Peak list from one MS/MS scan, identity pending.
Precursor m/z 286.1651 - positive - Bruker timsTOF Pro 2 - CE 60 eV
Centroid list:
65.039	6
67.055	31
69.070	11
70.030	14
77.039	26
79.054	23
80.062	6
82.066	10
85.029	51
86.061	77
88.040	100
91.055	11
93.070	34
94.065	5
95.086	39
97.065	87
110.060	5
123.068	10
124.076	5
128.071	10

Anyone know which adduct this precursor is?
[M+H]+
Monoisotopic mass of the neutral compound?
285.1576
Q: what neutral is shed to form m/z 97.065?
C8H15NO4
Formula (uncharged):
C14H23NO5
Detected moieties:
carboxylic acid, amide, morpholine
SMILES:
CC1OC(C)C(C(=O)N2CCOC(CC(=O)O)C2)C1C
